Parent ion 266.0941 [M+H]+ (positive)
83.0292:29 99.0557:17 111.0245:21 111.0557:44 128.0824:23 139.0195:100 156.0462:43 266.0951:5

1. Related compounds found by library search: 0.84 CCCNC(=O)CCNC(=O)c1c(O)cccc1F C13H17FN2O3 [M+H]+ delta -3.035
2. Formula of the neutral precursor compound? C12H12FN3O3
3. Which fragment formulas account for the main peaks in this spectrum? 156.0462 C7H7FNO2+, 139.0195 C7H4FO2+, 111.0557 C5H7N2O+
4. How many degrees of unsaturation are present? 8
5. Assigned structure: Cc1noc(CCNC(=O)c2cc(F)ccc2O)n1
6. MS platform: Bruker timsTOF Pro 2
7. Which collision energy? 20/40/60 eV combined
8. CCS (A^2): 156.4
